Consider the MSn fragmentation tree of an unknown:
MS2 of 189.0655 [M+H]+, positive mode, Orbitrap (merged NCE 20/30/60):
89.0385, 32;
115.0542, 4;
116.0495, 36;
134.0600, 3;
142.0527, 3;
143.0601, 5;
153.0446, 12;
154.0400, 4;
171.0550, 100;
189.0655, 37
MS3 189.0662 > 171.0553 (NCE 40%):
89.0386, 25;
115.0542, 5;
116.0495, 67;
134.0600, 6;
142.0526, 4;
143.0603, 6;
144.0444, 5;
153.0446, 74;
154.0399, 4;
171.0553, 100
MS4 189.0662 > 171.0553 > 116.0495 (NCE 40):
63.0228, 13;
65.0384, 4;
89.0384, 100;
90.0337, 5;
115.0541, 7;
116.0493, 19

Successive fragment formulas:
C10H9N2O2+ -(H2O)-> C10H7N2O+ -(C2HNO)-> C8H6N+
formula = C10H8N2O2
smiles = c1cccc(-c2cn[nH]c2)c1C(=O)O
name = 2-(1H-pyrazol-4-yl)benzoic acid
